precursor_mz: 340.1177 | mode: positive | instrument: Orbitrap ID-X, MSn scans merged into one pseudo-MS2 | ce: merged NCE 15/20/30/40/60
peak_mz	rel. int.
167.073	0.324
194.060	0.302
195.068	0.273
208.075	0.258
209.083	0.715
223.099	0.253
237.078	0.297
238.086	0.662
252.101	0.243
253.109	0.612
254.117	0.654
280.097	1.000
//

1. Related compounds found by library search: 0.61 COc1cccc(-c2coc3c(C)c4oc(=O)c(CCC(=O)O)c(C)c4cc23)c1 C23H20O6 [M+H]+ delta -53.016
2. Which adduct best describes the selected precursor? [M+H]+
3. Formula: C19H17NO5
4. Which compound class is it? Benzenoids > Phenol ethers > Anisoles
5. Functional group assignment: carboxylic acid, methoxy, benzene ring
6. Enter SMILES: COc1ccc(-c2noc(CC(=O)O)c2-c2ccc(OC)cc2)cc1
7. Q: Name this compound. mofezolac
